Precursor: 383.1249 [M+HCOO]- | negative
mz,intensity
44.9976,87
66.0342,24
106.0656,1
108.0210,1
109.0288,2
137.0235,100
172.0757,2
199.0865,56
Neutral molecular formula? C19H18N2O4. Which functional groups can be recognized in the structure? urea, benzene ring, alkyne. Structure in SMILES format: Cc1ccccc1NC(=O)NCC#CCOc1ccc2c(c1)OCO2. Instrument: Orbitrap ID-X. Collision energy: 20% (normalized).
